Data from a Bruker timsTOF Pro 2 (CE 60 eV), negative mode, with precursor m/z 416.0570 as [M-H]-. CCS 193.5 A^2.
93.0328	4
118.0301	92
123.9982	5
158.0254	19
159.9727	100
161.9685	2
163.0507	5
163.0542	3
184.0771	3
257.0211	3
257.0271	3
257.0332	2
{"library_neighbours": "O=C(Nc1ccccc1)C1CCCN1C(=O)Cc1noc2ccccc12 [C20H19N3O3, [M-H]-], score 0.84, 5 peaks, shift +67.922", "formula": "C20H17Cl2N3O3", "smiles": "O=C(Nc1ccc(Cl)cc1Cl)C1CCCN1C(=O)Cc1noc2ccccc12"}
